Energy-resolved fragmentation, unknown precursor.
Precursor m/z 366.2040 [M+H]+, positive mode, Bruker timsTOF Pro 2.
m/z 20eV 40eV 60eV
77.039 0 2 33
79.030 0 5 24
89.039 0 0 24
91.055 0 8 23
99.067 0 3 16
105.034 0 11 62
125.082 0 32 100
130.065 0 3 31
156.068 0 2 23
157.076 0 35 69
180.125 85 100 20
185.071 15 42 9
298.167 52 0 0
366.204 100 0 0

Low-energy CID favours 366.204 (C19H24N7O+), whereas high-energy CID favours 125.082 (C5H9N4+).
{"fragments": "298.167 C16H20N5O+, 185.071 C11H9N2O+, 180.125 C8H14N5+, 157.076 C10H9N2+, 156.068 C10H8N2+, 130.065 C9H8N+, 125.082 C5H9N4+, 105.034 C7H5O+", "formula": "C19H23N7O", "smiles": "Cn1[nH]c(C2CCN(C(=O)c3ccc(Cn4cccn4)cc3)CC2)nc1=N", "name": "2-methyl-5-(1-{4-[(1H-pyrazol-1-yl)methyl]benzoyl}piperidin-4-yl)-2,3-dihydro-1H-1,2,4-triazol-3-imine"}
